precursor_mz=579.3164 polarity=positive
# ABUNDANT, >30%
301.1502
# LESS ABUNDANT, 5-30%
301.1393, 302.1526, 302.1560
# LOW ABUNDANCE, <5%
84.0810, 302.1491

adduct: [2M+Na]+
formula: C15H22N2O3
smiles: CCOCC1CCN(C(=O)c2onc3c2CCCC3)C1
instrument: Bruker timsTOF Pro 2
collision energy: 60 eV
ccs: 247.9
